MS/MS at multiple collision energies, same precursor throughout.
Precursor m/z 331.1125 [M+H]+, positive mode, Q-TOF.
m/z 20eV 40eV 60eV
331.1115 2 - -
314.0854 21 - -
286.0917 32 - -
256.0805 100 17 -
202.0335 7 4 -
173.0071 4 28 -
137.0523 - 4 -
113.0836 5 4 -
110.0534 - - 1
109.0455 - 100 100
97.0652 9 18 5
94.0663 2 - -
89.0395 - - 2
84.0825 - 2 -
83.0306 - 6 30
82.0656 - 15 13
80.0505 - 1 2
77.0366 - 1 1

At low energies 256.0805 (C12H15FNO2S+) dominates the spectrum; 109.0455 (C7H6F+) does so at high energies.
{"fragments": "314.0854 C14H17FNO4S+, 286.0917 C13H17FNO3S+, 256.0805 C12H15FNO2S+, 173.0071 C7H6FO2S+, 109.0455 C7H6F+, 97.0652 C6H9O+, 82.0656 C5H8N+", "formula": "C14H19FN2O4S", "smiles": "Cc1ccc(F)cc1S(=O)(=O)NCC1(C(N)=O)CCOCC1", "name": "4-[(5-fluoro-2-methylbenzenesulfonamido)methyl]oxane-4-carboxamide"}
